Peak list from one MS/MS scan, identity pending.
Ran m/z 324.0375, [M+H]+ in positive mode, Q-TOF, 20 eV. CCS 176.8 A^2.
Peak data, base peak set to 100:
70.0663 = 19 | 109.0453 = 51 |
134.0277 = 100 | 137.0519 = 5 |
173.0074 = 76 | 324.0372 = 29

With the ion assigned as [M+H]+, the free molecule has mass 324.0375 - 1.0073 = 323.0302.
Mass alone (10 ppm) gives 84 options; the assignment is C11H14FNO5S2, error +1.5 ppm, RDBE 5.
Fragment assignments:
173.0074 C7H6FO2S+, loss of C4H9NO3S
134.0277 C4H8NO2S+, loss of C7H7FO3S
109.0453 C7H6F+, loss of C4H9NO5S2; fluorobenzyl
70.0663 C4H8N+, loss of C7H7FO5S2
Correct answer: Cc1cc(F)cc(S(=O)(=O)NC2CS(=O)(=O)CC2O)c1 with formula C11H14FNO5S2
